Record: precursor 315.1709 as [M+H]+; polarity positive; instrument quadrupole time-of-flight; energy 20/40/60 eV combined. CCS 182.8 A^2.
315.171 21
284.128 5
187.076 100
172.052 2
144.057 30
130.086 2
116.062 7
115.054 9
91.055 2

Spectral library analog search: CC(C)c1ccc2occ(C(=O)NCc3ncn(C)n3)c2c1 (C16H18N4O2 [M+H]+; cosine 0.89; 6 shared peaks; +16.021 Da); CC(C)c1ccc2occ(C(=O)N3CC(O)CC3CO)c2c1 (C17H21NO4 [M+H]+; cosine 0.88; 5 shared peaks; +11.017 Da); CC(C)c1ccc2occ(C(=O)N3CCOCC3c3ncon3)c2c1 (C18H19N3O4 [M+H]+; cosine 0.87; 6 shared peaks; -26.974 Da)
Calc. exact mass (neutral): 314.1630
Formula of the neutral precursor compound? C18H22N2O3
Telltale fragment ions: 91.055 = benzyl/tropylium
Which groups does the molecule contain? amide, lactam, benzene ring, furan
Elucidated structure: CC(C)c1ccc2occ(C(=O)NC3CCC(=O)N(C)C3)c2c1
